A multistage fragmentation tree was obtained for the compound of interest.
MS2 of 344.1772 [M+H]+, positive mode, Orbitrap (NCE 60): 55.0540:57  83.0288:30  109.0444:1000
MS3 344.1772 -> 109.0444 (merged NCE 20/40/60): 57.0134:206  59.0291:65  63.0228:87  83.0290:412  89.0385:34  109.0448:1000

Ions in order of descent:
C19H23FN3O2+ -(C12H17N3O2)-> C7H6F+
- Anyone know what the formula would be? C19H22FN3O2
- Structural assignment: Cn1nc(C(=O)N(Cc2ccccc2F)C2CCCCC2)ccc1=O
